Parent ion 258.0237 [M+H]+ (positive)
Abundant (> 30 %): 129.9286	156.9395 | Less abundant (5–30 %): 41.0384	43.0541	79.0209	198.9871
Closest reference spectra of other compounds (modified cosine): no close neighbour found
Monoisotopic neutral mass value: 257.0164
So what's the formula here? C9H12BrN3O
Assign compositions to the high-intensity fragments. 198.9871 C7H8BrN2+; 156.9395 C4H2BrN2+; 43.0541 C3H7+; 41.0384 C3H5+
Structure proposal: CNC(=O)c1nc(C(C)C)ncc1Br
MS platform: Orbitrap ID-X
CE: NCE 60
